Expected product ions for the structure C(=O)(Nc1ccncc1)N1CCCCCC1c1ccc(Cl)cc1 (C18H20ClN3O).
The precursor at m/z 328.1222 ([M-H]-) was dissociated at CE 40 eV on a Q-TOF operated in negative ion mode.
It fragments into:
111.0008  100%
119.0252  34%
93.0457  27%
78.0351  13%
151.9913  8%
328.1186  5%
96.0803  3%
